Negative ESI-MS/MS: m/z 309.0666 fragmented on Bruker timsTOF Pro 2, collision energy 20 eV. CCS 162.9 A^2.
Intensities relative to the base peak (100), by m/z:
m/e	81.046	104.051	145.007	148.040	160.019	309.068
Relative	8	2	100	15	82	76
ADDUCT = [M-H]-
NEUTRAL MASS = 310.0736
FORMULA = C12H14N4O4S
PRECURSOR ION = C12H13N4O4S-
FRAGMENTS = 160.019 C4H6N3O2S-; 148.040 C8H6NO2-; 145.007 C4H5N2O2S-
SMILES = Cn1nccc1S(=O)(=O)NC(Cc1ccncc1)C(=O)O
